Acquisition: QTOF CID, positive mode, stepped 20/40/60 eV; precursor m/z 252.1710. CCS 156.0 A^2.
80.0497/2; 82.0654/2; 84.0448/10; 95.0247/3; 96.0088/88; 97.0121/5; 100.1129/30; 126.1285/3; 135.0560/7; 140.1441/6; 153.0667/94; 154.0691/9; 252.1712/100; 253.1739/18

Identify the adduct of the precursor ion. [M+H]+. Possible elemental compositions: C13H21N3O2 (+1.4 ppm), C10H22FN3O3 (-3.2 ppm), C8H22ClN7 (+4.8 ppm), C11H26NO3P (-5.2 ppm), C12H26ClNO2 (-5.9 ppm). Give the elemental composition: C13H21N3O2. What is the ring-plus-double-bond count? 5. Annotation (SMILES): CC1CCN(C(C)CNC(=O)c2ccon2)CC1.
